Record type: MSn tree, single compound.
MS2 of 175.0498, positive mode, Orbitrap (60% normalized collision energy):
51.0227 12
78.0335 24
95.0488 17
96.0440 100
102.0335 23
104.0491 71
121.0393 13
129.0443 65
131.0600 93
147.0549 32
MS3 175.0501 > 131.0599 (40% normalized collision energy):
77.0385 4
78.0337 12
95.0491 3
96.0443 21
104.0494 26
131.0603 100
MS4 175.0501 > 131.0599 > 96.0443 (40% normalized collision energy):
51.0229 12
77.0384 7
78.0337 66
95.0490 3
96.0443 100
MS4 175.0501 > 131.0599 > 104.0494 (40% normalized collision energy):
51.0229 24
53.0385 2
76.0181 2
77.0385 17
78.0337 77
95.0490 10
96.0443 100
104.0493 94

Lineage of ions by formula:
C9H7N2O2+ -(CO2)-> C8H7N2+ -(CHN)-> C7H6N+
adduct	[M+H]+
formula	C9H6N2O2
smiles	O=C(O)c1ccc2cnccc2n1
